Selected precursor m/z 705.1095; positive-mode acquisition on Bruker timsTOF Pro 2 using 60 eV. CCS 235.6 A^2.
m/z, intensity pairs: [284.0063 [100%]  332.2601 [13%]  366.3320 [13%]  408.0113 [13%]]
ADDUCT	[2M+H]+
NEUTRAL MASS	352.0509
FORMULA	C13H13ClN6O2S
